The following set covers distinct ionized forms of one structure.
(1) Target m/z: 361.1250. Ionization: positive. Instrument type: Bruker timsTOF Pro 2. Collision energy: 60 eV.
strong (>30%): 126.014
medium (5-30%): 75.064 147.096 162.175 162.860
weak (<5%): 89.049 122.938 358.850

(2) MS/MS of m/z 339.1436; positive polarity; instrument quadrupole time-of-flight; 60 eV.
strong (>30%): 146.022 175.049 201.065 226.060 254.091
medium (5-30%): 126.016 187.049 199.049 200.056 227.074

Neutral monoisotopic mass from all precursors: 338.1358 from 361.1250 as [M+Na]+, 338.1363 from 339.1436 as [M+H]+.
1. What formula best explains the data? C16H17F3N4O
2. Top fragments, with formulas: from the [M+H]+ precursor, 201.065 C9H8F3N2+, 199.049 C9H6F3N2+, 187.049 C8H6F3N2+, 175.049 C7H6F3N2+, 146.022 C6H3F3N+
3. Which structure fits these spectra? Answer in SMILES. FC(F)(F)c1ccnc(N2CCCC(c3noc(C4CC4)n3)C2)c1
